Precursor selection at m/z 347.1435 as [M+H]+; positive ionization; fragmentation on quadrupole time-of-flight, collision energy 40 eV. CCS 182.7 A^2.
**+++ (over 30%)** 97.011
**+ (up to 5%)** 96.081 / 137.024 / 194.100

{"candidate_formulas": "C18H22N2O3S (+3.2 ppm), C15H26ClF3OS (+5.0 ppm), C15H20F2N2O5 (+6.3 ppm), C11H19FN8O2S (+7.7 ppm); 77 CHNOPSFCl formulas within 10 ppm", "formula": "C18H22N2O3S", "precursor_ion": "C18H23N2O3S+", "fragments": "97.011 C5H5S+", "smiles": "O=C(NCC1CCN(Cc2cccs2)CC1)c1ccc(O)cc1O"}
